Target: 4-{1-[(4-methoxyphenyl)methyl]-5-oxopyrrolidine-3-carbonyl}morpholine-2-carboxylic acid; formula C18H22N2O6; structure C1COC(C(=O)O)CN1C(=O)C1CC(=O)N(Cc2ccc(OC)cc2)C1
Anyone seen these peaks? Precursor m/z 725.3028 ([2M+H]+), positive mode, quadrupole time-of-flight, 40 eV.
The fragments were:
BEGIN PEAKS
121.065: 1000;
255.096: 502;
363.156: 164;
226.074: 55
END PEAKS
